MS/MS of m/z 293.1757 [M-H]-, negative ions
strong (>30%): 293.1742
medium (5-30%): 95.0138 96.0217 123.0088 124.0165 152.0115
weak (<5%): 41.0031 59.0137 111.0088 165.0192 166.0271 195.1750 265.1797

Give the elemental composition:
C17H26O4
Sum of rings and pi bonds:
5
MS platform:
Orbitrap ID-X
Collision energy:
merged NCE 20/60
